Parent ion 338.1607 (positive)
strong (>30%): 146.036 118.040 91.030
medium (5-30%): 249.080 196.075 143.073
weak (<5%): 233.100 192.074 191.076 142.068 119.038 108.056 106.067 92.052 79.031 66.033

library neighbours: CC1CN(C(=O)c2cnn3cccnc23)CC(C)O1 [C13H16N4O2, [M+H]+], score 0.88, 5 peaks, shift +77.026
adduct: [M+H]+
neutral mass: 337.1539
formula: C18H19N5O2
fragments: 146.036 C7H4N3O+; 143.073 C10H9N+; 118.040 C6H4N3+
smiles: CCc1ccc(CC)c(NC(=O)c2ccnc3c(C(N)=O)cnn23)c1
instrument: Bruker timsTOF Pro 2
collision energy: 60 eV
ccs: 290.5
